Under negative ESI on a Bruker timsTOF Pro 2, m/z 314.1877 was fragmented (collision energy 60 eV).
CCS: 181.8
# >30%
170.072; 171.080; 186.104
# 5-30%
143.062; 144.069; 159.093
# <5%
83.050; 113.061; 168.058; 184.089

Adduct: [M-H]-. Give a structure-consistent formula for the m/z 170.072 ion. C10H8N3-. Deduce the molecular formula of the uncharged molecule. C18H25N3O2. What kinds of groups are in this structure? alcohol, aniline nitrogen, benzene ring, pyrimidine. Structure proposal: CC(C)c1ccc2ncnc(NCC3(CO)CCOCC3)c2c1.
